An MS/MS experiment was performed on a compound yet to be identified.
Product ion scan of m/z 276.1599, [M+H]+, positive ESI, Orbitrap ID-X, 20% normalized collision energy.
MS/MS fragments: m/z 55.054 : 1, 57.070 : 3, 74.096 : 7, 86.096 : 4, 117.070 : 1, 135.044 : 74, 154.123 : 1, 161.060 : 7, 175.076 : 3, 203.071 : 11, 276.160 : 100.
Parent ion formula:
C16H22NO3+
Peak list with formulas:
203.071 C12H11O3+; 161.060 C10H9O2+; 135.044 C8H7O2+; 86.096 C5H12N+; 74.096 C4H12N+
Formula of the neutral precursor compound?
C16H21NO3
Functional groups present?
amide, benzene ring
Structure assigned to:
4,5-Dihydropiperlonguminine
Annotated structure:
CC(C)CNC(=O)C=CCCc1ccc2c(c1)OCO2
Genus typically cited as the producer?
Piper
